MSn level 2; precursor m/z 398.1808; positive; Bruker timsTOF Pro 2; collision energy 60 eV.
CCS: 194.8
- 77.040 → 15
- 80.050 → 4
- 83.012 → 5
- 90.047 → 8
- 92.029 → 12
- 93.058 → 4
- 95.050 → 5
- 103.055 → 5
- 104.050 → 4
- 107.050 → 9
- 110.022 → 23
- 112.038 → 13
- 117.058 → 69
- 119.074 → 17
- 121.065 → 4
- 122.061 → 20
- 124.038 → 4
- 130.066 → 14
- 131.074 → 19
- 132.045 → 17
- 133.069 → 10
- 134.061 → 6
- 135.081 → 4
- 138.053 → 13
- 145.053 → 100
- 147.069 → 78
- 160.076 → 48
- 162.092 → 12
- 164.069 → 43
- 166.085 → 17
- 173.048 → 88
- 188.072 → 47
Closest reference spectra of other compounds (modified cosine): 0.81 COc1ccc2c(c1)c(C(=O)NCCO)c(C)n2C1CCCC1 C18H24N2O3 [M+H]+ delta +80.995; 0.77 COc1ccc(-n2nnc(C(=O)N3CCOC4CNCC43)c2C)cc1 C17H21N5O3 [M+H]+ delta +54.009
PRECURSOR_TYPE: [M+H]+
So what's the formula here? C18H22F3N5O2
What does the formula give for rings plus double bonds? 9
Candidate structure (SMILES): C1C(CNC(=O)c2nnn(-c3ccc(OC)cc3)c2C)CCN1CC(F)(F)F
